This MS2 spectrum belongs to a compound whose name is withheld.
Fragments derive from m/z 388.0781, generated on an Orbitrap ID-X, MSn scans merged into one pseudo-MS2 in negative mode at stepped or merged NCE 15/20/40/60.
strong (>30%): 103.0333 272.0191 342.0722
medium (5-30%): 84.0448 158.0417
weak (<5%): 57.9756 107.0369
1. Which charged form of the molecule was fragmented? [M+HCOO]-
2. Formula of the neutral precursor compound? C14H15F2N3O3S
3. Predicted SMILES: CN=C1SC(CC(=O)Nc2ccc(OC(F)F)cc2)C(=O)N1C
